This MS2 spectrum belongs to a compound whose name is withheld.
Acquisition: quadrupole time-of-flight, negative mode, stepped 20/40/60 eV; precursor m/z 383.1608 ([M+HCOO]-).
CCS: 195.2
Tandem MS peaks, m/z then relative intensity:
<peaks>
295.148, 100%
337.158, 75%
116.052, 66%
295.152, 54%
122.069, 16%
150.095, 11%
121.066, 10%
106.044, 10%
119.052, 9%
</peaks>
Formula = C20H22N2O3
Smiles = COc1cc(C)cc(CNC(=O)C2Cc3ccccc3N2C(C)=O)c1
